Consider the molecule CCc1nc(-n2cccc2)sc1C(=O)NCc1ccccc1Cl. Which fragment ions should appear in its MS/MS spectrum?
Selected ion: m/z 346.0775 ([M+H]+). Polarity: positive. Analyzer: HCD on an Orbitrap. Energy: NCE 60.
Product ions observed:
Intense, above 30% of base peak: 93.0444 125.0149 [C7H6Cl+] 164.0400 [C8H8N2S+] 179.0637 [C9H11N2S+]
Moderate, 5-30%: 44.9792 53.0383 58.9948 85.0103 87.0259 91.0539 [C7H7+] 110.0056 [C5H4NS+] 177.0480 [C9H9N2S+] 205.0429 [C10H9N2OS+]
Faint, below 5%: 122.0056 [C6H4NS+] 152.0526 220.0542 [C10H10N3OS+]
